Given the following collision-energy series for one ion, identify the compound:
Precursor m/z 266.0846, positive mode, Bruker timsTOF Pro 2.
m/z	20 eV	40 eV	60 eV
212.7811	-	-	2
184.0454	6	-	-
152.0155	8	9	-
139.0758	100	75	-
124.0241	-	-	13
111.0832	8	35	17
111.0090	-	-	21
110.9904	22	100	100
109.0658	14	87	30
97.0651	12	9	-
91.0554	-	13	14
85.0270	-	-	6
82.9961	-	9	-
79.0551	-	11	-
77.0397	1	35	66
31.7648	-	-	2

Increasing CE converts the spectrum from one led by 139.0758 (C8H11O2+) to one led by 110.9904 (C5H3OS+).
Adduct: [M+H]+
Fragments: 139.0758 C8H11O2+; 110.9904 C5H3OS+; 109.0658 C7H9O+; 97.0651 C6H9O+; 91.0554 C7H7+; 79.0551 C6H7+; 77.0397 C6H5+
Formula: C13H15NO3S
Smiles: C(=O)(NC(COC)c1ccc(C)o1)c1cccs1
Name: N-[2-methoxy-1-(5-methylfuran-2-yl)ethyl]thiophene-2-carboxamide
